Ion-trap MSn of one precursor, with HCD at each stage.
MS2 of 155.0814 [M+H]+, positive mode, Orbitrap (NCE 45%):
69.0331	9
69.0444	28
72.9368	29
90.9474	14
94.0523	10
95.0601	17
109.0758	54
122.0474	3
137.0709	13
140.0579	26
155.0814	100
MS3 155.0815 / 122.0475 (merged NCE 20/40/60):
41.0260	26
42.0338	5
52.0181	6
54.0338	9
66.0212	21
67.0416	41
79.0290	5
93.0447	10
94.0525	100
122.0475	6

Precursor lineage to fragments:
C7H11N2O2+, minus CH5O gives C6H6N2O+
From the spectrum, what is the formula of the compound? C7H10N2O2. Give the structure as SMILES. CC(C)c1cc(C(=O)O)n[nH]1.
